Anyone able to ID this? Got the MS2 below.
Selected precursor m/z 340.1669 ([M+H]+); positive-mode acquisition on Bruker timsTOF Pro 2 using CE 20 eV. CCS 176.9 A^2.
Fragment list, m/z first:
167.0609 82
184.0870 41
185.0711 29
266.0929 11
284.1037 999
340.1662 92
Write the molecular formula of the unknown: C19H21N3O3
Structural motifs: ester, benzene ring, pyridine
Please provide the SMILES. CC(C)(C)OC(=O)CCc1nc(Cc2cccc3cccnc23)no1
